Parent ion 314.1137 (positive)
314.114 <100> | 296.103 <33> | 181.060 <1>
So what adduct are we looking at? [M+H]+. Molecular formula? C16H15N3O4. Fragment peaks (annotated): 296.103 C16H14N3O3+. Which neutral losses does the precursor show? H2O (water) to 296.103. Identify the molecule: N-(2,3-dihydro-1,4-benzodioxin-6-yl)-5H,7H,8H-pyrano[4,3-c]pyridazine-3-carboxamide. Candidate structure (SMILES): O=C(Nc1ccc2c(c1)OCCO2)c1cc2c(nn1)CCOC2. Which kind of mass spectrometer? Orbitrap ID-X. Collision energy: NCE 20.
